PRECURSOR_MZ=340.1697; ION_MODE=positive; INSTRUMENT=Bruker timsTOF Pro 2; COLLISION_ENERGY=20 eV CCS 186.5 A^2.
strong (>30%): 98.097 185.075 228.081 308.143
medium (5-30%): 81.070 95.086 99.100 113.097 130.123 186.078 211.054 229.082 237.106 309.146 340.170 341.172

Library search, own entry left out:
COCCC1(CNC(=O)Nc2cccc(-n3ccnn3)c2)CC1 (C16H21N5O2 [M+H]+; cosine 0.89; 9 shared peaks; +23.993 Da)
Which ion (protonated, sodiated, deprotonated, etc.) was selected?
[M+H]+
What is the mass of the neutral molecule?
339.1617
Which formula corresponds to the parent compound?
C16H25N3O3S
Any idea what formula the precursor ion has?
C16H26N3O3S+
Write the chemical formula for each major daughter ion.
308.143 C15H22N3O2S+, 228.081 C9H14N3O2S+, 185.075 C8H13N2OS+, 130.123 C7H16NO+, 98.097 C6H12N+
Annotated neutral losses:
CH4O (methanol) to 308.143
Groups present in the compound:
amide, methoxy, urea, thiophene
Resolved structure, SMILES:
CCNC(=O)c1cc(NC(=O)NCC2(CCOC)CC2)c(C)s1
